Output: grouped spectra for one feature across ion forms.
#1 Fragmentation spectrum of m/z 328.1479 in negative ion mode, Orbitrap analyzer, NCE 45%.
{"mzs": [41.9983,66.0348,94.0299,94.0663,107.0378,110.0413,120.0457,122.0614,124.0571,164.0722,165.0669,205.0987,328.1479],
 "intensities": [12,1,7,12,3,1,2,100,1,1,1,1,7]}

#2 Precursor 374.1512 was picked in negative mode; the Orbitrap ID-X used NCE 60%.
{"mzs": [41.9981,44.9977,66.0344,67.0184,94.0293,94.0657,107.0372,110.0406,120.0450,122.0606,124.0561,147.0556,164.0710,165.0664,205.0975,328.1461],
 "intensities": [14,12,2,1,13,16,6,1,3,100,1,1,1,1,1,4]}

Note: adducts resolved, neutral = 329.1552 from 328.1479 as [M-H]-; 329.1530 from 374.1512 as [M+HCOO]-.
formula	C18H20FN3O2
fragments	from the [M-H]- precursor, 122.0614 C7H8NO-, 94.0663 C6H8N-, 94.0299 C5H4NO-, 41.9983 CNO-
smiles	CCc1cc(C(=O)NC2CCN(c3ccccc3F)C2)cc(=O)[nH]1
